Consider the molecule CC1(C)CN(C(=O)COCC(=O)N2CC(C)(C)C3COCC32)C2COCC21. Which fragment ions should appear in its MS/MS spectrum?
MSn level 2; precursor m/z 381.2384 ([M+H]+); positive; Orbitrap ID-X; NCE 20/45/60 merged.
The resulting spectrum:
{{110.096, 3} C7H12N+; {124.112, 3} C8H14N+; {140.107, 14} C8H14NO+; {154.122, 62} C9H16NO+; {161.107, 5}; {182.118, 9} C10H16NO2+; {212.128, 100} C11H18NO3+; {240.123, 21} C12H18NO4+; {381.239, 44} C20H33N2O5+}
